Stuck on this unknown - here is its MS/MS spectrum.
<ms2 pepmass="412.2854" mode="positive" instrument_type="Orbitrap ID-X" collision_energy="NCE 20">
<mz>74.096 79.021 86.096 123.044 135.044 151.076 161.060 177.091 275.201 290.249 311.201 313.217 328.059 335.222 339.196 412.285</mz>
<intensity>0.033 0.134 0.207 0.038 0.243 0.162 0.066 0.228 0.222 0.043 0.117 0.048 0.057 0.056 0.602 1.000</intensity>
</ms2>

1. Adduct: [M+H]+
2. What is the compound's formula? C26H37NO3
3. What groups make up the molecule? amide; benzene ring; long alkyl chain
4. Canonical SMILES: CC(C)CNC(=O)C=CC=CCCCCCCCCC=Cc1ccc2c(c1)OCO2
5. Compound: Brachystamide b
